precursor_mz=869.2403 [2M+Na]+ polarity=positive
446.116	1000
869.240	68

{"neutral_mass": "423.1253", "formula": "C22H21N3O4S", "precursor_ion": "C44H42N6NaO8S2+", "instrument": "Bruker timsTOF Pro 2", "collision_energy": "20 eV", "ccs": "289.6"}
